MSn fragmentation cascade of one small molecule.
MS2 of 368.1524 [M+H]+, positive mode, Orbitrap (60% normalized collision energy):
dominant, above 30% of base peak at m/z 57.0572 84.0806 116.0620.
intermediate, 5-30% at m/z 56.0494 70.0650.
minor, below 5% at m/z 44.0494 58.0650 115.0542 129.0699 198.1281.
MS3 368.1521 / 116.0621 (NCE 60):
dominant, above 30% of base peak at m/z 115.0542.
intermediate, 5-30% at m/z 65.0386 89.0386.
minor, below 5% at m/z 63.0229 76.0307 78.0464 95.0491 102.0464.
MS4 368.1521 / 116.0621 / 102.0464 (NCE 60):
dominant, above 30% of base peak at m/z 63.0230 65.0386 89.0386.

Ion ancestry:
C21H23ClN3O+, minus C12H15ClN3O gives C9H8+, minus CH2 gives C8H6+
FORMULA: C21H22ClN3O
SMILES: N#Cc1ccc(OC2c3ccccc3CC2N2CCCC(N)C2)c(Cl)c1
